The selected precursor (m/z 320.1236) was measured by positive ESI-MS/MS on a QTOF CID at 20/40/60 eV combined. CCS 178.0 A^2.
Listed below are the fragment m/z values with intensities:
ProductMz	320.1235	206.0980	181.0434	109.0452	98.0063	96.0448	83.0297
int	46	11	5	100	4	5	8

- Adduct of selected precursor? [M+H]+
- Identify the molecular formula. C16H18FN3OS
- Deduced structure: O=C(NCc1nccs1)C1CCN(Cc2ccc(F)cc2)C1
- State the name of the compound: 1-[(4-fluorophenyl)methyl]-N-[(1,3-thiazol-2-yl)methyl]pyrrolidine-3-carboxamide
